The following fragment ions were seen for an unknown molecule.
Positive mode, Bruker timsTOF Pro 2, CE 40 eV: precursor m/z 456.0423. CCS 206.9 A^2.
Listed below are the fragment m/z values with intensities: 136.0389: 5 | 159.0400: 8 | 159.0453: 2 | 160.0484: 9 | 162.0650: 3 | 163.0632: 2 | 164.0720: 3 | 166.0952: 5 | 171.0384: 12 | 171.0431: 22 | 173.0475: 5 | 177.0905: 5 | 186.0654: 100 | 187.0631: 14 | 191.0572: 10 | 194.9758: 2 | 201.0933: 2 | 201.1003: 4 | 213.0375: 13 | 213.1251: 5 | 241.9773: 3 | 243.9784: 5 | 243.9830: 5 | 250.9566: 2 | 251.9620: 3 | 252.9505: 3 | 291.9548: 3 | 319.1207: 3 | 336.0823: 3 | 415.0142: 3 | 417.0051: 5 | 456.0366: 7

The [M+Na]+ assignment implies a neutral mass of 456.0423 - 22.9892 = 433.0531 Da.
Elemental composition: C20H20BrNO5, +1.4 ppm, RDBE 11.
Consistent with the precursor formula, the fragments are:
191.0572 C10H9NO3+, loss of C10H11BrNaO2
187.0631 C11H9NO2+, loss of C9H11BrNaO3
186.0654 C10H11NaO2+, loss of C10H9BrNO3
173.0475 C10H7NO2+, loss of C10H13BrNaO3
171.0431 C11H7O2+, loss of C9H13BrNNaO3
160.0484 C8H9NaO2+, loss of C12H11BrNO3
159.0400 C8H8NaO2+, loss of C12H12BrNO3
For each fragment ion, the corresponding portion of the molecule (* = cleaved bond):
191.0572 *CC(=O)Nc1cc2c(cc1*)OCCO2
187.0631 *NC(=O)COc1ccc(CC=C)cc1*
186.0654 *Oc1ccc(CC=C)cc1OC
171.0431 *C(=O)COc1ccc(CC=C)cc1*
Final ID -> C=CCc1ccc(OCC(=O)Nc2cc3c(cc2Br)OCCO3)c(OC)c1 | C20H20BrNO5
